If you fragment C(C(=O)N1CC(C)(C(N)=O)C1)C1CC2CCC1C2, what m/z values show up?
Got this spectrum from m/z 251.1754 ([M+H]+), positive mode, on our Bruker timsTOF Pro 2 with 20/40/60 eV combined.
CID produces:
67.054	22
69.034	9
70.065	5
81.070	4
86.060	13
95.086	15
98.060	3
109.101	38
115.087	100
116.071	3
137.097	5
251.176	85
CCS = 162.2
